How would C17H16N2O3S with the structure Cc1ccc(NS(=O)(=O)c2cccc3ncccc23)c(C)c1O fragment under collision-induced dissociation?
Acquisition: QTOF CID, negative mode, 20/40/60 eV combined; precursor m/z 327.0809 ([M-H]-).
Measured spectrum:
tall (30-100%): 128.051 [C9H6N-] 192.013 [C9H6NO2S-] 327.081 [C17H15N2O3S-]. medium (5-30%): 144.046 263.119.
Ion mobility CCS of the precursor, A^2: 174.0
